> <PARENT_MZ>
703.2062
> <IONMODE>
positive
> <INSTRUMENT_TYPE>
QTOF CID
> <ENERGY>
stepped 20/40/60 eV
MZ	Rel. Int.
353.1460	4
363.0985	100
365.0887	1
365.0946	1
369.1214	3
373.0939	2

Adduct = [2M+Na]+
Formula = C15H20N2O5S
